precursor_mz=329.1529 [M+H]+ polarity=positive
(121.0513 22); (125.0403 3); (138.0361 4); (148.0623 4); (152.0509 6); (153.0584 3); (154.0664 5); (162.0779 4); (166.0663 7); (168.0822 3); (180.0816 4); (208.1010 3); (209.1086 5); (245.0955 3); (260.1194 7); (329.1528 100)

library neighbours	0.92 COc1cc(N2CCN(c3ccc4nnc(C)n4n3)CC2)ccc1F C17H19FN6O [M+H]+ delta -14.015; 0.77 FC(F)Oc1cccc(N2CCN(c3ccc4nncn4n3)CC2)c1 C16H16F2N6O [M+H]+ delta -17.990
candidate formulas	C18H21ClN4 (+0.5 ppm), C16H17FN6O (+2.5 ppm), C15H22ClFN4O (-3.0 ppm), C12H23ClF2N4O2 (-6.5 ppm), C17H22F2O4 (-9.1 ppm); 50 CHNOPSFCl formulas within 10 ppm
formula	C16H17FN6O
smiles	COc1cc(N2CCN(c3ccc4nncn4n3)CC2)ccc1F
instrument	Bruker timsTOF Pro 2
collision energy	20/40/60 eV combined
ccs	183.3
